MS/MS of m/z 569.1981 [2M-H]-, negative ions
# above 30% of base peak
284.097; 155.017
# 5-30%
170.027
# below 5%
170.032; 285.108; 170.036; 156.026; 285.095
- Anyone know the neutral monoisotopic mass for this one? 285.1035
- Molecular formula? C13H19NO4S
- Which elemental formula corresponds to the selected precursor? C26H37N2O8S2-
- What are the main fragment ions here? 284.097 C13H18NO4S-; 170.027 C7H8NO2S-; 155.017 C7H7O2S-
- Unsaturation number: 5
- In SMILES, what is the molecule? Cc1ccc(S(=O)(=O)NC(CC(C)C)C(=O)O)cc1
- Instrument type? Bruker timsTOF Pro 2
- Energy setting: 40 eV
- CCS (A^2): 225.5
